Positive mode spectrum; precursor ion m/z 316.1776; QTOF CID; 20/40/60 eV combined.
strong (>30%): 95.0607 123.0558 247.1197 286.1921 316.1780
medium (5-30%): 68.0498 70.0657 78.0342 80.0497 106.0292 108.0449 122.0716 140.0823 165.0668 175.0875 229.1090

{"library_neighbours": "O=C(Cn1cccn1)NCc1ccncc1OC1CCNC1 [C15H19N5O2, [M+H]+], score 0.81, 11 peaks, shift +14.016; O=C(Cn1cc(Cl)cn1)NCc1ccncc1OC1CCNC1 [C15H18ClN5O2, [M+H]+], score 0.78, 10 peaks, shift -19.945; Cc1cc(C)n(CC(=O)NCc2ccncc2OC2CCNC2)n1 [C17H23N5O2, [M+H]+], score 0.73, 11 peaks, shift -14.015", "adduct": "[M+H]+", "candidate_formulas": "C11H24F3N5S (-0.4 ppm), C16H21N5O2 (+2.5 ppm), C15H25NO6 (+6.8 ppm), C13H22F5N3 (-9.7 ppm); 23 CHNOPSFCl formulas within 10 ppm", "formula": "C16H21N5O2", "fragments": "247.1197 C12H15N4O2+; 123.0558 C6H7N2O+; 108.0449 C6H6NO+; 95.0607 C5H7N2+; 70.0657 C4H8N+", "diagnostic_ions": "70.0657 = pyrrolinium (proline/pyrrolidine immonium)", "groups": "amide, secondary amine, pyridine, pyrrolidine, pyrazole", "smiles": "Cc1cnn(CC(=O)NCc2ccncc2OC2CCNC2)c1"}
